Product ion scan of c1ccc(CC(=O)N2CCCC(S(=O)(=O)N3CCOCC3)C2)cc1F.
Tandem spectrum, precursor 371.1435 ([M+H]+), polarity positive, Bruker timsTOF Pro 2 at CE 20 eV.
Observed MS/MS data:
84.081	31
220.114	85
235.111	7
284.076	22
371.144	100
